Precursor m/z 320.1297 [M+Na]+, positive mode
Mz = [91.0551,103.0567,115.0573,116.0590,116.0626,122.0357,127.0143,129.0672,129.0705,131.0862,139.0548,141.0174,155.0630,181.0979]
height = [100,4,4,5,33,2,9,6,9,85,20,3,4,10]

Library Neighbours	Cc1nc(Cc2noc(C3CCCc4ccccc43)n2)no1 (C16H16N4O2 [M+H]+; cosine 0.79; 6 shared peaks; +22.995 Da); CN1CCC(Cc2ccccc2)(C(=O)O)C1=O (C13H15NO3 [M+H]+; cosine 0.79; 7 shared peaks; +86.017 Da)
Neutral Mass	297.1399
Candidate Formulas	C15H23NO3S (+2.1 ppm), C13H25F2NS2 (+2.8 ppm), C11H22F2N3O2P (-4.3 ppm); 19 CHNOPSFCl formulas within 10 ppm
Formula	C15H23NO3S
Fragments	131.0862 C10H11+; 116.0626 C9H8+; 91.0551 C7H7+
Diagnostic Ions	91.0551 = benzyl/tropylium
Groups	methoxy; sulfonamide; benzene ring
Smiles	CCC(CS(=O)(=O)NC1CCCc2ccccc21)OC
Instrument	Bruker timsTOF Pro 2
Collision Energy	60 eV
Ccs	171.6
